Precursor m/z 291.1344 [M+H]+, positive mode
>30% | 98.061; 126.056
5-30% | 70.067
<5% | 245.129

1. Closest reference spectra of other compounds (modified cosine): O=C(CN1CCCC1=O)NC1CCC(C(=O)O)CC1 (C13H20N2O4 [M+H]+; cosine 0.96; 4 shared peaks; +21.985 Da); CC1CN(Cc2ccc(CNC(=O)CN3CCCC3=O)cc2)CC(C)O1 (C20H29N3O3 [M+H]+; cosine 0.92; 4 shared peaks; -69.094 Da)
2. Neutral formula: C15H18N2O4
3. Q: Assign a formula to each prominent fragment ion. 126.056 C6H8NO2+; 98.061 C5H8NO+; 70.067 C4H8N+
4. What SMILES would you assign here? C(=O)(O)C(Cc1ccccc1)NC(=O)CN1CCCC1=O
5. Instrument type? Bruker timsTOF Pro 2
6. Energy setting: 20/40/60 eV combined
7. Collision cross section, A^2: 166.1
